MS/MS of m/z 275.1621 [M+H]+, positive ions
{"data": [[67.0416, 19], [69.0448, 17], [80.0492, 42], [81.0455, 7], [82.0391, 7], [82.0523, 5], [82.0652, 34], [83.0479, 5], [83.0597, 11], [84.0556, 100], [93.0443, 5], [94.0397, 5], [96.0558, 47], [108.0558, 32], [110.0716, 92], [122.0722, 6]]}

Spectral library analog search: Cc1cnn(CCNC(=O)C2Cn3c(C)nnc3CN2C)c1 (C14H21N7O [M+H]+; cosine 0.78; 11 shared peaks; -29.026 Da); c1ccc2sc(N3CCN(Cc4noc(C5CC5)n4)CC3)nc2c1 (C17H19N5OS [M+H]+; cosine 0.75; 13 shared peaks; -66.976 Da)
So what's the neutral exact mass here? 274.1542
Which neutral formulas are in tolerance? C15H21F3O (+1.4 ppm), C13H18N6O (+2.2 ppm), C11H23N4O2P (-3.8 ppm), C7H20F2N6O3 (-6.1 ppm), C8H18F4N6 (+7.0 ppm); 14 CHNOPSFCl formulas within 10 ppm
Identify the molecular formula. C13H18N6O
Best-matching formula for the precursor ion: C13H19N6O+
Main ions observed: 110.0716 C5H8N3+, 96.0558 C4H6N3+, 84.0556 C3H6N3+, 82.0652 C5H8N+, 80.0492 C5H6N+
Which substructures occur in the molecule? tertiary amine, piperazine, imidazole
SMILES: c1c[nH]c(N2CCN(Cc3noc(C4CC4)n3)CC2)n1
Instrument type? Bruker timsTOF Pro 2
Energy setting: 60 eV
CCS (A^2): 164.6
